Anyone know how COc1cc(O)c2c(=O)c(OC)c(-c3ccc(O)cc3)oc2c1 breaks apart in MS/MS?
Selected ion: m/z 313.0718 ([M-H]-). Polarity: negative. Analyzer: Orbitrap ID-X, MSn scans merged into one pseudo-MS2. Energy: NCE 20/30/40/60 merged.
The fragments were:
ABUNDANT (above 30% of base peak): [313.0715, 298.0479, 283.0243, 255.0297]
LESS ABUNDANT (5-30%): [211.0400, 183.0450, 182.0372, 159.0451, 117.0346, 93.0346, 65.0032, 63.0239]
